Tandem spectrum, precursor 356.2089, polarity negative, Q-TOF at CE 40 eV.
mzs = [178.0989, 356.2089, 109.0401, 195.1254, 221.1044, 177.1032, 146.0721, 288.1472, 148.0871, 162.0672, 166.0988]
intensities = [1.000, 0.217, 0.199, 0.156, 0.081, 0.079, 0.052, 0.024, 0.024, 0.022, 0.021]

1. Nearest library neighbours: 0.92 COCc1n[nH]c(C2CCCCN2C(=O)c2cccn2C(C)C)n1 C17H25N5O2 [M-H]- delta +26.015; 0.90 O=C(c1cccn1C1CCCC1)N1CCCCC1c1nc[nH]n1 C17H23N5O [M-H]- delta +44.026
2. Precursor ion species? [M-H]-
3. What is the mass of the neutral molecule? 357.2165
4. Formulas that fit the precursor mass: C15H32FNO7 (-0.3 ppm), C19H27N5O2 (-0.8 ppm), C12H32N5O5P (+5.8 ppm), C17H26F3N5 (+6.0 ppm), C14H33ClFN5S (+9.1 ppm); 29 CHNOPSFCl formulas within 10 ppm
5. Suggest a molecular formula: C19H27N5O2
6. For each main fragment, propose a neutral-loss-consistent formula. 221.1044 C10H13N4O2-; 195.1254 C9H15N4O-; 178.0989 C9H12N3O-; 177.1032 C10H13N2O-; 146.0721 C8H8N3-; 109.0401 C5H5N2O-
7. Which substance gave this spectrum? 1-(1-cyclopentyl-1H-pyrrole-2-carbonyl)-2-[3-(methoxymethyl)-1H-1,2,4-triazol-5-yl]piperidine
8. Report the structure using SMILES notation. COCc1n[nH]c(C2CCCCN2C(=O)c2cccn2C2CCCC2)n1
